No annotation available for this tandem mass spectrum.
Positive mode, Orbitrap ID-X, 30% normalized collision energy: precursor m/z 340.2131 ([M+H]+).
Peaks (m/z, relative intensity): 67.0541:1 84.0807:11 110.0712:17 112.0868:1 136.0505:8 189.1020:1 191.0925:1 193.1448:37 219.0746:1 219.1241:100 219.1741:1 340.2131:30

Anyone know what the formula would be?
C19H25N5O
Detected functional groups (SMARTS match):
aniline nitrogen, urea, benzene ring, piperidine, pyrimidine
Putative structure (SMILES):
Cc1cc(NC2CCN(C(=O)Nc3ccc(C)c(C)c3)CC2)ncn1
